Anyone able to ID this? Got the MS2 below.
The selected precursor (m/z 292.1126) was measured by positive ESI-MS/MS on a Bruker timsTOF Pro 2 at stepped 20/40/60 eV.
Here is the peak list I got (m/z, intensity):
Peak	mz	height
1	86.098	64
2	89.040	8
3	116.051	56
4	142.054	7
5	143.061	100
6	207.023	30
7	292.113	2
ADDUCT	[M+H]+
PRECURSOR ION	C14H18N3O2S+
FRAGMENTS	207.023 C9H7N2O2S+; 143.061 C9H7N2+; 86.098 C5H12N+
NEUTRAL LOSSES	C5H11N (piperidine) to 207.023
FORMULA	C14H17N3O2S
GROUPS	aniline nitrogen; sulfonamide; benzene ring; pyridine; piperidine
SMILES	O=S(=O)(Nc1cccc2cccnc12)N1CCCCC1
